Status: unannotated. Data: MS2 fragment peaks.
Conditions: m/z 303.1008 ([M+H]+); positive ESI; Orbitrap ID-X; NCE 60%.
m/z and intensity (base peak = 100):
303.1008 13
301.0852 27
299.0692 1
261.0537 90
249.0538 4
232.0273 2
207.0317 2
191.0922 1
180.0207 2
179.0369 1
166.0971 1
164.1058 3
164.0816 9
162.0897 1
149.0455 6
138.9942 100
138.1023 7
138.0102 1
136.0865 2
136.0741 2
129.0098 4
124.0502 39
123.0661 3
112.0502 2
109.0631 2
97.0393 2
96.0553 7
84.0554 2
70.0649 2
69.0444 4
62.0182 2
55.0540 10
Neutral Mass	302.0934
Formula	C15H15ClN4O
Name	3-CHLORO-N-[2-(PYRROLIDIN-1-YL)PYRIMIDIN-5-YL]BENZAMIDE
Smiles	O=C(Nc1cnc(N2CCCC2)nc1)c1cccc(Cl)c1
